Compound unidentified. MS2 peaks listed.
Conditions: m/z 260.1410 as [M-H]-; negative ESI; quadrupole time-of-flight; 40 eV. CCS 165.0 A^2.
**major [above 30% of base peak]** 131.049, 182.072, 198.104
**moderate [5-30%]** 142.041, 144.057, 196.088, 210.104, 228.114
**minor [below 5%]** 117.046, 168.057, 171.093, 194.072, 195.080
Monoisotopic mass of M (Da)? 261.1477
The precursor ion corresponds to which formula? C14H18N3O2-
Top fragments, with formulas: 228.114 C13H14N3O-; 198.104 C12H12N3-; 196.088 C12H10N3-; 182.072 C11H8N3-; 144.057 C8H6N3-
m/z 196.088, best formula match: C12H10N3-
Neutral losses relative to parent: CH4O (methanol) to 228.114
MolecularFormula: C14H19N3O2
What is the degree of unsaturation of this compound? 7
Which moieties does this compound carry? methoxy, benzene ring, imidazole
Tentative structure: COC1(CNc2nc3ccccc3[nH]2)CCOCC1
